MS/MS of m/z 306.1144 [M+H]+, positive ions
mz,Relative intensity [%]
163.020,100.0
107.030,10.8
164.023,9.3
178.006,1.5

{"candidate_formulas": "C10H22Cl2FN3O2 (-0.6 ppm), C10H20N5O2PS (-1.3 ppm), C16H16FNO4 (+2.6 ppm), C9H19N7OS2 (-7.0 ppm), C14H16ClN5O (+9.1 ppm); 42 CHNOPSFCl formulas within 10 ppm", "formula": "C16H16FNO4", "precursor_ion": "C16H17FNO4+", "smiles": "CC(CN(C(=O)c1cc2cc(F)ccc2o1)C1CC1)C(=O)O", "instrument": "Bruker timsTOF Pro 2", "collision_energy": "40 eV", "ccs": "166.9"}
